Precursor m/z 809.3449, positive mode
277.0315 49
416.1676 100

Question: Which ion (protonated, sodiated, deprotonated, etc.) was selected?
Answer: [2M+Na]+
Question: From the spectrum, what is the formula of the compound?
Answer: C19H22F3N5O
Question: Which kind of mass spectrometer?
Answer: Bruker timsTOF Pro 2
Question: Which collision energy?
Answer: 60 eV
Question: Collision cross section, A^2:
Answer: 266.4
